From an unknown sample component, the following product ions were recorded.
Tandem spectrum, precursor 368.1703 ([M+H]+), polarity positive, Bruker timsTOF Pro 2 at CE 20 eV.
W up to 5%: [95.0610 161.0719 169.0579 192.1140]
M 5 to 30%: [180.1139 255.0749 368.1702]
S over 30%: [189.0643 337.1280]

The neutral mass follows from [M+H]+ as 368.1703 - 1.0073 = 367.1630 Da.
Taking C17H20F3N5O from the 55 candidates at 10 ppm (+2.8 ppm error, RDBE 9).
Proposed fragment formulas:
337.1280 C16H16F3N4O+, loss of methylamine (CH5N)
255.0749 C12H10F3N2O+, loss of C5H11N3
189.0643 C8H8F3N2+, loss of C9H13N3O
180.1139 C9H14N3O+, loss of C8H7F3N2
Observed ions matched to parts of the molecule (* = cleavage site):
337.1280 *C(=O)CC(CNCc1ncccc1C(F)(F)F)C(*)c1cnn(C)c1
189.0643 *CNCc1ncccc1C(F)(F)F
180.1139 *C1CC(=O)N(C)C1c1cnn(C)c1
Conclusion: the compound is CN1C(=O)CC(CNCc2ncccc2C(F)(F)F)C1c1cnn(C)c1, formula C17H20F3N5O.
